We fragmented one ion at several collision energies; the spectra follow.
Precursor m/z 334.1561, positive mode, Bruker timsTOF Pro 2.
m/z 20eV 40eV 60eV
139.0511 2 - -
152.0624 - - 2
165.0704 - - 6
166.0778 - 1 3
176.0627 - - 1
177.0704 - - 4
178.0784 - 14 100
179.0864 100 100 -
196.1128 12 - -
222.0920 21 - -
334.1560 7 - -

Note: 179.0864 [C14H11+] is the top peak at low CE, replaced by 178.0784 [C14H10+] once the energy is high.
How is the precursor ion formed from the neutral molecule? [M+H]+. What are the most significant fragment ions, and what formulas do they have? 222.0920 C15H12NO+, 196.1128 C14H14N+, 179.0864 C14H11+, 178.0784 C14H10+. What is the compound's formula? C20H19N3O2. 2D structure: Cc1cc(CNC(=O)N2Cc3ccccc3-c3ccccc3C2)no1.
